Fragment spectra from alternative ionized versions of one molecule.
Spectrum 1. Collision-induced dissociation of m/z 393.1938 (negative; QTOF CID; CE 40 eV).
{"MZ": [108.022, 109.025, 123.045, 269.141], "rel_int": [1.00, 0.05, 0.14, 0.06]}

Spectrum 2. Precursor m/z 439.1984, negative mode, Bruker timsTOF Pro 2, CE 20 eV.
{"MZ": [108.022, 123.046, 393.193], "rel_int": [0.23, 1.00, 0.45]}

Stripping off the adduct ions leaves 394.2011 from 393.1938 as [M-H]-, 394.2002 from 439.1984 as [M+HCOO]-.
Q: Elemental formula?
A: C22H26N4O3
Q: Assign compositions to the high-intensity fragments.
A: from the [M+HCOO]- precursor, 393.193 C22H25N4O3-, 123.046 C7H7O2-
Q: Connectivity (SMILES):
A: COc1ccc(OCCNC(=O)c2cc(C3CC3)nc3c2cnn3C(C)C)cc1
